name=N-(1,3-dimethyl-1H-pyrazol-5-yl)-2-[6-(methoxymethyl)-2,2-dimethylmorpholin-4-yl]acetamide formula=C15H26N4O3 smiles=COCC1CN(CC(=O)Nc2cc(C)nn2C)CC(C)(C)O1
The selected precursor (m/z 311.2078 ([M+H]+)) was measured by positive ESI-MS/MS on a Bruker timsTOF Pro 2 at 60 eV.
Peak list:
high [>30%]: m/z 138.067, 124.088, 98.097, 84.082
mid [5-30%]: m/z 172.134, 140.108, 112.088, 112.077, 96.082, 85.089, 82.066, 70.067
Ion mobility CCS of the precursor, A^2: 181.1
